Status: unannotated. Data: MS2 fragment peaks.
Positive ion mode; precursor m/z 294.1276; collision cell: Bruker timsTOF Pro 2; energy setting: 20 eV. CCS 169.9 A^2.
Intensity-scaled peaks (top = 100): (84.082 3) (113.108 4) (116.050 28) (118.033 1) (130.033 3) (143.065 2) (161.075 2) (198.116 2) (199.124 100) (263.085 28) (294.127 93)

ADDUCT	[M+H]+
FORMULA	C14H19N3O2S
SMILES	c1ccc(CS(=O)(=O)N2CCCC(NC)C2)cc1C#N
